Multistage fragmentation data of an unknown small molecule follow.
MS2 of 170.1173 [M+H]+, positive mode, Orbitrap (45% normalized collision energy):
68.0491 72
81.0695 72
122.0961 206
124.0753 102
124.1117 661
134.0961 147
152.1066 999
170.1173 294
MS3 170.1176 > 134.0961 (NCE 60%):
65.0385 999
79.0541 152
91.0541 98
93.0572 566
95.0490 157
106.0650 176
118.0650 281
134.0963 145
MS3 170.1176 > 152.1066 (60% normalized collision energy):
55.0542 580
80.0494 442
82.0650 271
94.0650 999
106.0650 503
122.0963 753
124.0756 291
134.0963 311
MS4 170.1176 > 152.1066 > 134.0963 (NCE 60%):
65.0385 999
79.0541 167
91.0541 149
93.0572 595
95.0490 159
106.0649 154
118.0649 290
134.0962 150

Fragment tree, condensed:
C9H16NO2+ -(H4O2)-> C9H12N+
C9H16NO2+ -(H2O)-> C9H14NO+ -(H2O)-> C9H12N+
What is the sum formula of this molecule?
C9H15NO2
Top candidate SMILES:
O=C(O)C1CC2CCCCN2C1
